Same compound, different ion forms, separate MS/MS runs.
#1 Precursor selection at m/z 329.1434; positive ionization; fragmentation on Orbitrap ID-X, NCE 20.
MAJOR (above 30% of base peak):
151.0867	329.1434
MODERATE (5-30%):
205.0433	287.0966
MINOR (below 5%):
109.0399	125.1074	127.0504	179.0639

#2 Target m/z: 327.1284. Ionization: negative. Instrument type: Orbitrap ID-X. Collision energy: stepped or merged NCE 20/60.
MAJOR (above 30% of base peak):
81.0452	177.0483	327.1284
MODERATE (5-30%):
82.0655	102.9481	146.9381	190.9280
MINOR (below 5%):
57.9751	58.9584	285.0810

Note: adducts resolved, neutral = 328.1361 from 329.1434 as [M+H]+, 328.1357 from 327.1284 as [M-H]-.
Formula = C17H20N4OS
Fragments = from the [M+H]+ precursor, 287.0966 C14H15N4OS+, 205.0433 C10H9N2OS+, 179.0639 C9H11N2S+, 151.0867 C8H11N2O+, 125.1074 C7H13N2+
Smiles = Cc1cc(C(=O)Nc2nc3c(C)ccc(C)c3s2)n(C(C)C)n1
